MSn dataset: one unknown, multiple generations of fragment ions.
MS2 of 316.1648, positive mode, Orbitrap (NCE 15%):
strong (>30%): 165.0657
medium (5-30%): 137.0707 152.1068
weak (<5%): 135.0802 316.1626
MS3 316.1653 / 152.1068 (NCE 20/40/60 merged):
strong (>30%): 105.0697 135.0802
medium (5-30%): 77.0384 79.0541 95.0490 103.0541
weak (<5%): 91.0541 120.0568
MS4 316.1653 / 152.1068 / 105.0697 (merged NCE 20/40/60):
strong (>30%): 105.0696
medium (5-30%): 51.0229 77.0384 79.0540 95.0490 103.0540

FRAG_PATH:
C17H22N3O3+, minus C8H8N2O2 gives C9H14NO+, minus CH5NO gives C8H9+
Q: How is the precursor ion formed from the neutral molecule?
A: [M+H]+
Q: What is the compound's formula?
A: C17H21N3O3
Q: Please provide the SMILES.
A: COc1ccccc1CCNC(=O)C(C)n1nc(C)ccc1=O
